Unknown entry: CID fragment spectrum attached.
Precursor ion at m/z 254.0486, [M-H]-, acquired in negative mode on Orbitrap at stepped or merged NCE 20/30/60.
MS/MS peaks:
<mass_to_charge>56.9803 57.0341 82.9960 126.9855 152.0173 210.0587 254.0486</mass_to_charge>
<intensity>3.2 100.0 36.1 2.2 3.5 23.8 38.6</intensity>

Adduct [M-H]- -> M = 254.0486 + 1.0073 = 255.0559 Da
Candidates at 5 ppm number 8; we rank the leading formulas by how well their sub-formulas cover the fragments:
C6H14ClN5O2S +0.8 ppm, 100%
C11H13NO4S -2.6 ppm, 100%
C9H15F2NOS2 -1.7 ppm, 83%
C9H7F2N5O2 -3.5 ppm, 73%
C12H6FN5O +0.9 ppm, 59%
Tied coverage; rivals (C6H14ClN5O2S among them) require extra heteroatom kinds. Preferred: C11H13NO4S, -2.6 ppm, RDBE 6.
Major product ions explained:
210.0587 C10H12NO2S-, loss of carbon dioxide (CO2)
152.0173 C7H6NOS-, loss of C4H6O3
82.9960 C4H3S-, loss of C7H9NO4
57.0341 C3H5O-, loss of C8H7NO3S
Fragment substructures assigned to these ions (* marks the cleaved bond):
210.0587 *CC1COCCN1C(=O)c1ccsc1
152.0173 *CCN(*)C(=O)c1ccsc1
82.9960 *c1ccsc1
57.0341 *CCOC*
Final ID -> O=C(c1ccsc1)N1CCOCC1CC(=O)O | C11H13NO4S
